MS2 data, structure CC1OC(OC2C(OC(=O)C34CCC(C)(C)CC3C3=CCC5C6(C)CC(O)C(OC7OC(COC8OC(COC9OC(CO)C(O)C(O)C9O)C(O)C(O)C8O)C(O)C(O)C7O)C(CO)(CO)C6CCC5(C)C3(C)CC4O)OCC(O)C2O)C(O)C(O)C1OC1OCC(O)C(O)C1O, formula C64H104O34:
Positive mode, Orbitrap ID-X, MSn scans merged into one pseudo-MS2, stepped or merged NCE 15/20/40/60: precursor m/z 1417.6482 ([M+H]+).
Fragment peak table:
above 30% of base peak | 85.0279 [C4H5O2+]; 119.0851; 309.1188 [C12H21O9+]; 485.3261; 503.3368; 521.3477
5-30% | 91.0542; 95.0851; 105.0697; 145.0493 [C6H9O4+]; 145.1008; 279.1076 [C11H19O8+]; 295.1028 [C11H19O9+]; 325.1138 [C12H21O10+]; 667.4040; 683.3989
